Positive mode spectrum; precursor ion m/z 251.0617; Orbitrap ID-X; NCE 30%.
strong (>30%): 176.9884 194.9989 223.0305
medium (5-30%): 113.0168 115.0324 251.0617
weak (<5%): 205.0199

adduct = [M+H]+
formula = C8H15N2O3PS
smiles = CCOP(=O)(Cc1csc(N)n1)OCC
